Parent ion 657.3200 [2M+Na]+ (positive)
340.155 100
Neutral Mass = 317.1652
Formula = C16H20FN5O
Instrument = Bruker timsTOF Pro 2
Collision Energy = 20 eV
Ccs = 269.6
